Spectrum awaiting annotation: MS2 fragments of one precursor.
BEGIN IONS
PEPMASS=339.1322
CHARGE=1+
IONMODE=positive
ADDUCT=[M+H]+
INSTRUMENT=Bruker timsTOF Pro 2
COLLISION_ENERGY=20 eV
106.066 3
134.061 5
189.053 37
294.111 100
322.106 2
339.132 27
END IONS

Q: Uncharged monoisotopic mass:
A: 338.1242
Q: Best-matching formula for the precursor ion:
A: C17H18F3N2O2+
Q: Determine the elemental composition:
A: C17H17F3N2O2
Q: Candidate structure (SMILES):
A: NC(=O)C(NCc1cccc(OCC(F)(F)F)c1)c1ccccc1
